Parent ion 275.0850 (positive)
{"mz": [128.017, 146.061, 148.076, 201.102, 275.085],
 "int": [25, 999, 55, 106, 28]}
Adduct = [M+H-H2O]+
Neutral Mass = 292.0882
Candidate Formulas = C14H16N2O3S (+0.4 ppm), C11H17FN2O4S (-3.5 ppm), C9H11F3N6O2 (-4.3 ppm), C6H15ClF2N6O3 (+7.1 ppm); 47 CHNOPSFCl formulas within 10 ppm
Formula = C14H16N2O3S
Groups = amide, benzene ring
Smiles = Cc1ccc(NC(=O)CS(=O)Cc2cc(C)on2)cc1
Name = 2-[(5-methyl-1,2-oxazol-3-yl)methanesulfinyl]-N-(4-methylphenyl)acetamide
Instrument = Bruker timsTOF Pro 2
Collision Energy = 20 eV
Ccs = 158.2
